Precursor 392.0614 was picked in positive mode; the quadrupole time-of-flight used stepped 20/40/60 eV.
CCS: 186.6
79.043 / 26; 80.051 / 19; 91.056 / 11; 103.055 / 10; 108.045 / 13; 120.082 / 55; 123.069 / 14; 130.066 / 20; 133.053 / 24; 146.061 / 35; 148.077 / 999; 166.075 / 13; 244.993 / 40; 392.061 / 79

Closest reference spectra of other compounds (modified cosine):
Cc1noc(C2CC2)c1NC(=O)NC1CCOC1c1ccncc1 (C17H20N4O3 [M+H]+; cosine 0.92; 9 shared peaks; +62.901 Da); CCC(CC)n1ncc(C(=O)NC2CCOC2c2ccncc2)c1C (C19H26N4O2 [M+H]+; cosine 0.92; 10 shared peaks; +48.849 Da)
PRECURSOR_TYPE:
[M+H]+
What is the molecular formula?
C17H18BrN3O3
Which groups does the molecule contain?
methoxy; urea; benzene ring; pyridine; aryl bromide
Give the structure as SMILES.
COc1ccc(NC(=O)NC2CCOC2c2ccncc2)c(Br)c1
